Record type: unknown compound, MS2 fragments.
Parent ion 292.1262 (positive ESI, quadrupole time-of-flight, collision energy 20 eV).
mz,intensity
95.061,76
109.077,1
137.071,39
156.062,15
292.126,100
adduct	[M+H]+
formula	C15H15F2N3O
smiles	C1CN(C(=O)CCc2cnn(C)c2)c2c(F)ccc(F)c21
